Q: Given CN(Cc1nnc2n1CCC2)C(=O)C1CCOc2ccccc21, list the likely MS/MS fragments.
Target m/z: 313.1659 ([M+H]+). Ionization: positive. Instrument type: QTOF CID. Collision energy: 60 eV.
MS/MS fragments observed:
strong (>30%): 110.072 105.071
medium (5-30%): 133.066 103.055 82.041 79.055 77.040
weak (<5%): 123.080 122.072 115.055
